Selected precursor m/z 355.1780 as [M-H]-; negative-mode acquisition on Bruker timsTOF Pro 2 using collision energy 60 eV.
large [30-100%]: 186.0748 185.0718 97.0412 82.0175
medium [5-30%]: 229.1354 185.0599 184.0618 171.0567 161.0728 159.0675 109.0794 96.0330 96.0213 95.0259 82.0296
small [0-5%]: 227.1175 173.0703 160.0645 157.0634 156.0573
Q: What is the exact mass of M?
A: 356.1848
Q: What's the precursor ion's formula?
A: C19H23N4O3-
Q: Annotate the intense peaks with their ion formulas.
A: 229.1354 C14H17N2O-, 185.0718 C11H9N2O-, 171.0567 C10H7N2O-, 161.0728 C9H9N2O-, 97.0412 C4H5N2O-, 96.0330 C4H4N2O-, 82.0296 C4H4NO-, 82.0175 C3H2N2O-
Q: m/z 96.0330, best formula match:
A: C4H4N2O-
Q: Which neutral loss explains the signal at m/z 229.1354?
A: C5H6N2O2
Q: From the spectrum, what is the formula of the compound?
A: C19H24N4O3
Q: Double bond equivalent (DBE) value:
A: 10
Q: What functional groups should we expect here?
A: amide; lactam; aniline nitrogen; benzene ring
Q: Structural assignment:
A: CCCCC(Nc1ccc2c(c1)CCC(=O)N2)C(=O)Nc1cc(C)on1
